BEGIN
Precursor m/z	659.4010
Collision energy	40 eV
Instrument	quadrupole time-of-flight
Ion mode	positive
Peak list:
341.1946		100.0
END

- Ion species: [2M+Na]+
- Deduce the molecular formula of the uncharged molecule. C17H26N4O2
- Parent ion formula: C34H52N8NaO4+
